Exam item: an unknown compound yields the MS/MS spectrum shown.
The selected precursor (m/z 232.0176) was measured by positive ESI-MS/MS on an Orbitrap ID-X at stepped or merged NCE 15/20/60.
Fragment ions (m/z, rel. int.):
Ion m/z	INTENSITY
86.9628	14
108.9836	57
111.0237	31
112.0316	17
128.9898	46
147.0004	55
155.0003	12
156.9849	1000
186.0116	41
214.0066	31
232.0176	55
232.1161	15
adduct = [M+H]+
neutral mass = 231.0098
precursor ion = C9H8ClFNO3+
formula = C9H7ClFNO3
groups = carboxylic acid, amide, benzene ring, aryl fluoride, aryl chloride
smiles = O=C(O)CNC(=O)c1c(F)cccc1Cl
